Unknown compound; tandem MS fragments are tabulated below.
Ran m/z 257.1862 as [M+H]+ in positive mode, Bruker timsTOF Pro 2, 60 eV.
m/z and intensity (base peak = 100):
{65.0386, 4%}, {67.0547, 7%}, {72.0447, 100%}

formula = C13H24N2O3
smiles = CN(C)C(=O)N1CCC(OCC2CCOC2)CC1
name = N,N-dimethyl-4-[(oxolan-3-yl)methoxy]piperidine-1-carboxamide
